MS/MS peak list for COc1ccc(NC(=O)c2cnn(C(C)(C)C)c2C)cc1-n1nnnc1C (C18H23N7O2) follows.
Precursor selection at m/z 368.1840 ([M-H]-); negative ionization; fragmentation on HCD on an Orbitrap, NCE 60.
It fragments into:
160.051 999 C8H6N3O-
119.025 782
81.045 363 C4H5N2-
145.064 224 C8H7N3-
161.059 186
146.036 171
121.077 82 C7H9N2-
187.088 82
159.044 80
187.039 73
146.049 63 C8H6N2O-
80.051 62
124.052 59 C5H6N3O-
137.108 58 C8H13N2-
225.078 58
254.069 56
41.998 51 CNO-
310.132 43
